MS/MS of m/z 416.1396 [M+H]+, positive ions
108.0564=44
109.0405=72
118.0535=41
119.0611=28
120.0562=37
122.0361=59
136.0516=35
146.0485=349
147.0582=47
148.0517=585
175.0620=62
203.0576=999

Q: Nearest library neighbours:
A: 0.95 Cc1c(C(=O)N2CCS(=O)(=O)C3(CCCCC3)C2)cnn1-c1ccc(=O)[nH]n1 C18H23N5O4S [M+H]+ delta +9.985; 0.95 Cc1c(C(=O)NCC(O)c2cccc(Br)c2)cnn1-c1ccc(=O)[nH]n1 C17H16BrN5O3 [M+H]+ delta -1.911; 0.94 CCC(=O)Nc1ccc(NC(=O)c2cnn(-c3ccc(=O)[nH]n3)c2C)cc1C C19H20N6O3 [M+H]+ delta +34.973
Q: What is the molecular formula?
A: C19H21N5O4S
Q: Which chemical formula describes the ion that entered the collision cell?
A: C19H22N5O4S+
Q: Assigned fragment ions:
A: 203.0576 C9H7N4O2+, 175.0620 C8H7N4O+, 109.0405 C5H5N2O+
Q: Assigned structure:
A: CCC(CS(=O)(=O)c1ccccc1)NC(=O)c1cnn(-c2ccc(=O)[nH]n2)c1C
Q: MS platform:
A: Bruker timsTOF Pro 2
Q: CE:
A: 60 eV
Q: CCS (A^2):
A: 203.2
